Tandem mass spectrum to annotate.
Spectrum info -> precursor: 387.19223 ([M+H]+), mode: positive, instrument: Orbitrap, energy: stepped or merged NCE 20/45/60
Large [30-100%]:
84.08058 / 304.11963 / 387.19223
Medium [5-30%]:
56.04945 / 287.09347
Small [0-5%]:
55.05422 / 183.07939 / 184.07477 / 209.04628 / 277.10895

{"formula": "C22H22N6O", "smiles": "c1cc(-c2nn(C3CCCNC3)c3ncnc(N)c23)ccc1Oc1ccccc1", "name": "Btk inhibitor 1"}
